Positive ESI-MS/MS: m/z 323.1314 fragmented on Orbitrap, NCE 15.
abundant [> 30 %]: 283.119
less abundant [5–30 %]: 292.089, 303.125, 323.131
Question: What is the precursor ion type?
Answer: [M+H]+
Question: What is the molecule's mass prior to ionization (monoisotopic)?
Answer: 322.1241
Question: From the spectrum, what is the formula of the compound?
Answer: C15H16F2N4O2
Question: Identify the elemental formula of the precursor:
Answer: C15H17F2N4O2+
Question: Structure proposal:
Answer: CNC(=O)c1ccc(C)c(NC(=O)c2cn(C)nc2C(F)F)c1
